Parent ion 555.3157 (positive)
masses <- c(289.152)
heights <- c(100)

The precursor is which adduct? [2M+Na]+. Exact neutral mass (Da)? 266.1630. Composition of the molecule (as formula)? C14H22N2O3. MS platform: Bruker timsTOF Pro 2. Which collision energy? 20 eV. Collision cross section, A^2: 252.2.
